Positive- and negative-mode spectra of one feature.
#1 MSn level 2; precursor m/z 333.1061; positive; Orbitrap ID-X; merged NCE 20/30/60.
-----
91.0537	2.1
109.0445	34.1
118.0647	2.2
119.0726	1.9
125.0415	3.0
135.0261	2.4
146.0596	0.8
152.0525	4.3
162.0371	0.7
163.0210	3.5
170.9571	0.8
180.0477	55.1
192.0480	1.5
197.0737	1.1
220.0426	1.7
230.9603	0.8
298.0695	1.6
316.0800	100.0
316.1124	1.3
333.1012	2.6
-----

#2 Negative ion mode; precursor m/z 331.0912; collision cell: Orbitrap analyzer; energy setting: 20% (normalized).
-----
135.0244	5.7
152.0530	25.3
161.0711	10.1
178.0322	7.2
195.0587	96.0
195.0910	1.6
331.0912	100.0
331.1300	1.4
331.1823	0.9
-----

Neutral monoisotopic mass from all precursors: 332.0988 from 333.1061 as [M+H]+, 332.0985 from 331.0912 as [M-H]-.
{"formula": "C17H17FN2O2S", "smiles": "NC(=O)c1c(NC(=O)Cc2ccc(F)cc2)sc2c1CCCC2", "name": "2-{[(4-fluorophenyl)acetyl]amino}-4,5,6,7-tetrahydro-1-benzothiophene-3-carboxamide"}
